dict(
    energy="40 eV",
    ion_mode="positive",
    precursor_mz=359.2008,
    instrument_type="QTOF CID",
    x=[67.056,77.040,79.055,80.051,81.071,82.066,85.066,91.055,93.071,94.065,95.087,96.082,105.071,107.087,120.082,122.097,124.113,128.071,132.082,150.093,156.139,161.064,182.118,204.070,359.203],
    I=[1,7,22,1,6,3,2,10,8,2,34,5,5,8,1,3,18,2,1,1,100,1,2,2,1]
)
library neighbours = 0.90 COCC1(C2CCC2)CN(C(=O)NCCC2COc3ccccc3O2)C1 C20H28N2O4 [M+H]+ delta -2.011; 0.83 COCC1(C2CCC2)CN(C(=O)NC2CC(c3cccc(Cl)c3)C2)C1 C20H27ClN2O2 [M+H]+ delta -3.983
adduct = [M+H]+
formula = C17H30N2O4S
fragments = 156.139 C9H18NO+, 95.087 C7H11+, 79.055 C6H7+
rdbe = 4
groups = sulfone, methoxy, urea
smiles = COCC1(C2CCC2)CN(C(=O)NCCC2CCS(=O)(=O)CC2)C1
